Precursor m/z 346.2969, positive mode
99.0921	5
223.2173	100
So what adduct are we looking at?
[M+H]+
Which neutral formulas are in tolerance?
C20H35N5 (+1.1 ppm), C17H36FN5O (-2.2 ppm), C17H39N5S (-8.7 ppm), C20H40FNS (+8.9 ppm); 6 CHNOPSFCl formulas within 10 ppm
Neutral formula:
C20H35N5
Assign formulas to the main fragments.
223.2173 C14H27N2+; 99.0921 C5H11N2+
Total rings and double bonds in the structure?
6
Q: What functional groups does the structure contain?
tertiary amine, piperazine
Propose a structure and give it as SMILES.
C1(N2CCN(Cc3nnc4n3CCCC4)CC2)CCC(C(C)C)CC1
Which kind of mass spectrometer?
Bruker timsTOF Pro 2
Which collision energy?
40 eV
CCS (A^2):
187.9
